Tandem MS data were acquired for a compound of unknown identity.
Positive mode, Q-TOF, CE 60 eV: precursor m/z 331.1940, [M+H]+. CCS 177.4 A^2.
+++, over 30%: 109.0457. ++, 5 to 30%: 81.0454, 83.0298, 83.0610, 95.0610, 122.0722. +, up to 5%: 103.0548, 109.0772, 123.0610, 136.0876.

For [M+H]+ the neutral molecule weighs 331.1940 - 1.0073 = 330.1867.
Mass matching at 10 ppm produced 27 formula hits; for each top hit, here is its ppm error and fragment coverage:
C15H24F2N4O2 0.0 ppm, 100%
C16H28FN2O2P -1.6 ppm, 100%
C18H23FN4O +3.4 ppm, 100%
C11H20F2N10 +8.1 ppm, 100%
Both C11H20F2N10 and C18H23FN4O rationalize the MS/MS pattern to the same extent, and the correct formula is C18H23FN4O (+3.4 ppm, RDBE 9).
The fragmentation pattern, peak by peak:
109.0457 C7H6F+, loss of C11H18N4O; fluorobenzyl
83.0610 C4H7N2+, loss of C14H17FN2O
Substructure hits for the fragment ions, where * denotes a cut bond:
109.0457 *C(*)c1ccc(F)cc1
Compound: N-[1-(4-fluorophenyl)-2-methylpropyl]-2-{5H,6H,7H,8H-imidazo[1,5-a]pyrazin-7-yl}acetamide. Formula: C18H23FN4O. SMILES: CC(C)C(NC(=O)CN1CCn2cncc2C1)c1ccc(F)cc1.
Without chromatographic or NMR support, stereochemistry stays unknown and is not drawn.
